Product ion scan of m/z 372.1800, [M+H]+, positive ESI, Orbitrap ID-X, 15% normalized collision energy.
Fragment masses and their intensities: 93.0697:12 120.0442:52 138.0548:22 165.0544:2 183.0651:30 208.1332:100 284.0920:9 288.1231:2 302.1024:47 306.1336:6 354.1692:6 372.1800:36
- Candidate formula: C21H25NO5
- Putative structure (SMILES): CCCCCOC(=O)c1ccc(NC(=O)C2C3CC4OC(=O)C2C4C3)cc1
- What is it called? pentyl 4-{[(2-oxohexahydro-2H-3,5-methanocyclopenta[b]furan-7-yl)carbonyl]amino}benzoate
